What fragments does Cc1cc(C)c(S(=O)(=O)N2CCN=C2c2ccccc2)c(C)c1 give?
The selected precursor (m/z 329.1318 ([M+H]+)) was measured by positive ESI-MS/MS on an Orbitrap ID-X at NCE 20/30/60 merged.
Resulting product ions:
mass|Relative
91.054|0.323
102.091|0.098
117.069|0.099
119.085|1.000
137.096|0.321
145.076|0.177
147.091|0.464
329.131|0.689
